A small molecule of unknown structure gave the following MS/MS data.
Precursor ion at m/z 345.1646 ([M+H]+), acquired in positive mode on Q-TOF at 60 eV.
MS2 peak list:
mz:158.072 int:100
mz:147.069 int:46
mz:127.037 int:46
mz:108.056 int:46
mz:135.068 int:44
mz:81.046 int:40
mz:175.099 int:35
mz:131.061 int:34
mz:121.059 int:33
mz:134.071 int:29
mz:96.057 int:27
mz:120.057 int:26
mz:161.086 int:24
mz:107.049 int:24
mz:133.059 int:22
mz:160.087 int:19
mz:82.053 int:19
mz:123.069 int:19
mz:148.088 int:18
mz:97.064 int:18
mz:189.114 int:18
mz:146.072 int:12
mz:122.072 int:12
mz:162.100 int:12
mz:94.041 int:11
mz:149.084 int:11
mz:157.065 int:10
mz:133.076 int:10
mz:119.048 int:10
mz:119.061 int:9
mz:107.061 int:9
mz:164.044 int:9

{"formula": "C17H18F2N6", "name": "4-[(3,5-difluorophenyl)methyl]-1-{3-methyl-3H-[1,2,3]triazolo[4,5-d]pyrimidin-7-yl}piperidine", "smiles": "Cn1nnc2c(N3CCC(Cc4cc(F)cc(F)c4)CC3)ncnc21"}
